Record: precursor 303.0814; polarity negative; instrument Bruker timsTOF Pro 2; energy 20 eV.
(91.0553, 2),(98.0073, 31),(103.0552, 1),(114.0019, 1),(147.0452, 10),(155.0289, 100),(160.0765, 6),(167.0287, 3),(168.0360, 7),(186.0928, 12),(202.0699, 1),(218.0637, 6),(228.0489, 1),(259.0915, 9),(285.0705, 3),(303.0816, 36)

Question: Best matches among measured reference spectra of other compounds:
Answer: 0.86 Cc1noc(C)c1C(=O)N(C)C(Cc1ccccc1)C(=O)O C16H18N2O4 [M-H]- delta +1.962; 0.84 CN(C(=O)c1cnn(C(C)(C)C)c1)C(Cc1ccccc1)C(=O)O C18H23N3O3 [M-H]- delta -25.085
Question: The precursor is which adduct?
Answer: [M-H]-
Question: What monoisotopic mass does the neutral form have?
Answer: 304.0882
Question: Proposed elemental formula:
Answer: C15H16N2O3S
Question: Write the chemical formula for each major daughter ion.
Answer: 285.0705 C15H13N2O2S-, 259.0915 C14H15N2OS-, 168.0360 C7H8N2OS-, 167.0287 C7H7N2OS-, 160.0765 C10H10NO-, 155.0289 C6H7N2OS-, 147.0452 C9H7O2-, 98.0073 C4H4NS-
Question: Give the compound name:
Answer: 2-[N-methyl-1-(3-methyl-1,2-thiazol-4-yl)formamido]-3-phenylpropanoic acid
Question: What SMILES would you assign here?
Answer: Cc1nscc1C(=O)N(C)C(Cc1ccccc1)C(=O)O
